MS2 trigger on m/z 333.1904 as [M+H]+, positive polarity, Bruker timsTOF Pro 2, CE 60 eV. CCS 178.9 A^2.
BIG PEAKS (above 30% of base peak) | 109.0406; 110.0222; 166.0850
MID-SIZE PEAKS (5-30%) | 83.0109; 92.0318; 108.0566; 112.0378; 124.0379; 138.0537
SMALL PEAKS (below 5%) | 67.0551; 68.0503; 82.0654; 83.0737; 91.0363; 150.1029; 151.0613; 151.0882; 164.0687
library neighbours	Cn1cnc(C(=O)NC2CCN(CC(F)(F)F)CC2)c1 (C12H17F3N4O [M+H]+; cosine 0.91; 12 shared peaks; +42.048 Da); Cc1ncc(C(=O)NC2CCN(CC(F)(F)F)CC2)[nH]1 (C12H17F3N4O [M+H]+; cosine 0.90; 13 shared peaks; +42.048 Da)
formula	C15H23F3N4O
fragments	166.0850 C7H11F3N+, 110.0222 C3H3F3N+, 109.0406 C5H5N2O+
rdbe	5
smiles	FC(F)(F)CN1CCCC(NC(=O)c2cc(C)n(C(C)C)n2)C1
